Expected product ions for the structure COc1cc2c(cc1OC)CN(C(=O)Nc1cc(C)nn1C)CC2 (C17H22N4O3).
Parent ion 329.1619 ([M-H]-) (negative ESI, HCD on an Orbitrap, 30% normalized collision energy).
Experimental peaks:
110.0719, 100 / 329.1615, 15 / 176.0711, 7 / 41.9981, 5 / 95.0484, 3 / 147.0195, 2
